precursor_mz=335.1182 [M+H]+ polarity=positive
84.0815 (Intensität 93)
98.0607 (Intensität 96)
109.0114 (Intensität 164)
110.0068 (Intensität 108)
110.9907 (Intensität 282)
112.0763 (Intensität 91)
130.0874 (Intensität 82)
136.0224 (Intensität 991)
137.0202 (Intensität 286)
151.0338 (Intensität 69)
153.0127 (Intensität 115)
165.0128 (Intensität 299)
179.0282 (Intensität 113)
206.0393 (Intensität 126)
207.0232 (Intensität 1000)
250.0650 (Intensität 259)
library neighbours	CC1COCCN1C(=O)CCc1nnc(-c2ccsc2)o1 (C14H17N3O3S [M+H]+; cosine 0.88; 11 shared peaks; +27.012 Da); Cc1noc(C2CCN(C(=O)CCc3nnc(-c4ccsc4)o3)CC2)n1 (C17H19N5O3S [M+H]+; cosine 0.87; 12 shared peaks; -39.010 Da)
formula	C15H18N4O3S
fragments	250.0650 C11H12N3O2S+, 207.0232 C9H7N2O2S+, 206.0393 C9H8N3OS+, 165.0128 C7H5N2OS+, 153.0127 C6H5N2OS+
groups	amide, lactam, piperazine, thiophene
smiles	CC1(C)C(=O)NCCN1C(=O)CCc1nnc(-c2ccsc2)o1
instrument	Bruker timsTOF Pro 2
collision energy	40 eV
ccs	182.4
